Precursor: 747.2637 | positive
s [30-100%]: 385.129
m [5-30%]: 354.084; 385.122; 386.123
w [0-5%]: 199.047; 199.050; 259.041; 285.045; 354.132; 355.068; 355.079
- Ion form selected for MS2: [2M+Na]+
- State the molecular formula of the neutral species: C20H18N4O3
- MS2 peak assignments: 199.050 C11H7N2O2+
- Elucidated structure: CNC(=O)c1ccccc1NC(=O)c1nn(-c2ccccc2)c(C)cc1=O
- Instrument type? Bruker timsTOF Pro 2
- CE: 60 eV
- Collision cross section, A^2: 259.5
